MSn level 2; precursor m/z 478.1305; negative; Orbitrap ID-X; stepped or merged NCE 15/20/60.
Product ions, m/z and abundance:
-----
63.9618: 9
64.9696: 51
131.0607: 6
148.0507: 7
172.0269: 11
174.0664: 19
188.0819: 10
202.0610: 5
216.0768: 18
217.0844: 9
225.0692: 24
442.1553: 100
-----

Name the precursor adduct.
[M+Cl]-
What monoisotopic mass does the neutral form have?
443.1627
Top-ranked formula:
C21H25N5O4S
Which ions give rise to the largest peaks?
442.1553 C21H24N5O4S-; 131.0607 C8H7N2-; 64.9696 HO2S-; 63.9618 O2S-
Detected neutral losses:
ClH (hydrogen chloride) to 442.1553
Does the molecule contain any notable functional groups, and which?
amide; aniline nitrogen; sulfonamide; benzene ring; piperazine; furan; pyrazole
Tentative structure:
Cc1oc(-c2[nH]ncc2C(=O)N(C)C)cc1S(=O)(=O)N1CCN(c2ccccc2)CC1
What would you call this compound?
N,N-DIMETHYL-5-{5-METHYL-4-[(4-PHENYLPIPERAZIN-1-YL)SULFONYL]FURAN-2-YL}-1H-PYRAZOLE-4-CARBOXAMIDE
